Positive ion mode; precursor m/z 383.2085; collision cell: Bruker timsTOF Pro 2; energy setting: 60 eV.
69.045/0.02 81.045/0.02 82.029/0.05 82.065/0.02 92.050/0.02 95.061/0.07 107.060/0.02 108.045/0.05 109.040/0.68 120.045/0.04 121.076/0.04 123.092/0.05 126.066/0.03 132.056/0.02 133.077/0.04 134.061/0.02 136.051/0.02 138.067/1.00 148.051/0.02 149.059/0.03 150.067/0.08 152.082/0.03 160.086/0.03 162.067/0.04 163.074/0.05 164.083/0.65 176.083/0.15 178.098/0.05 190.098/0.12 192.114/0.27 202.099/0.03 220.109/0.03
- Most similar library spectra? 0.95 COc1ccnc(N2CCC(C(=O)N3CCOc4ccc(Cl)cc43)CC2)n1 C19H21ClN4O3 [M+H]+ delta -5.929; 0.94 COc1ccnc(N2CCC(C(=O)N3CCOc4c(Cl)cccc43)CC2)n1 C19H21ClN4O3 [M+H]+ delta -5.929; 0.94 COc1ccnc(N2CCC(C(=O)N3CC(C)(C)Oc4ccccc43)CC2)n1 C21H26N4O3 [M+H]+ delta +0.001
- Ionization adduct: [M+H]+
- What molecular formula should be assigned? C21H26N4O3
- Main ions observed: 192.114 C10H14N3O+, 176.083 C9H10N3O+, 164.083 C8H10N3O+, 138.067 C6H8N3O+, 109.040 C5H5N2O+
- Best-matching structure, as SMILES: CCC1CN(C(=O)C2CCN(c3nccc(OC)n3)CC2)c2ccccc2O1
- Identity: 2-ethyl-4-[1-(4-methoxypyrimidin-2-yl)piperidine-4-carbonyl]-3,4-dihydro-2H-1,4-benzoxazine
